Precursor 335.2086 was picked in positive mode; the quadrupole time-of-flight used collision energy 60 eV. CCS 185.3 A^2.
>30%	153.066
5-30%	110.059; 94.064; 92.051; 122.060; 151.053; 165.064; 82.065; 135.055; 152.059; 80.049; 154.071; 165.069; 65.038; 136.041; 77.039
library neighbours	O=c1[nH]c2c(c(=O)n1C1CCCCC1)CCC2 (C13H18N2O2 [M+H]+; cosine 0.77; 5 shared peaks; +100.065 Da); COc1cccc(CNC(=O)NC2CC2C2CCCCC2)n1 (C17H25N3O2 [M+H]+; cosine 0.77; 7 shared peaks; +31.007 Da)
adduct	[M+H]+
candidate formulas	C17H26N4O3 (+2.5 ppm), C12H27ClN8O (+5.1 ppm), C14H30N4O3S (-7.6 ppm); 20 CHNOPSFCl formulas within 10 ppm
formula	C17H26N4O3
precursor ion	C17H27N4O3+
fragments	153.066 C7H9N2O2+; 110.059 C6H8NO+; 94.064 C6H8N+
groups	urea; pyrrolidine; pyrimidine; long alkyl chain
name	N-cyclooctyl-3-(2,6-dioxo-1,2,3,6-tetrahydropyrimidin-4-yl)pyrrolidine-1-carboxamide
smiles	O=C(NC1CCCCCCC1)N1CCC(c2cc(=O)[nH]c(=O)[nH]2)C1
